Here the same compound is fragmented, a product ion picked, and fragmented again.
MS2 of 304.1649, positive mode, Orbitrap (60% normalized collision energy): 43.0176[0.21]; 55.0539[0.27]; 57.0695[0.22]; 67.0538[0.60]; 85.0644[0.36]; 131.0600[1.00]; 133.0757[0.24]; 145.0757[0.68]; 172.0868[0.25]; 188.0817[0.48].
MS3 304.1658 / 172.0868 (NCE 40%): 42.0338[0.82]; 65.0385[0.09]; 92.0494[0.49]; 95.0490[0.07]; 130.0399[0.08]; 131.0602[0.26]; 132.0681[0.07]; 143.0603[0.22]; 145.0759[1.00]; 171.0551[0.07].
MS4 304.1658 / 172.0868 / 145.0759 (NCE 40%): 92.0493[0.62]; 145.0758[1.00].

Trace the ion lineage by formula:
C16H22N3O3+, minus C6H12O3 gives C10H10N3+, minus CHN gives C9H9N2+
By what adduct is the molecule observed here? [M+H]+. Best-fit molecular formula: C16H21N3O3. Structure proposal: COCc1nc2ccccc2n1CC(=O)NCC1CCCO1.
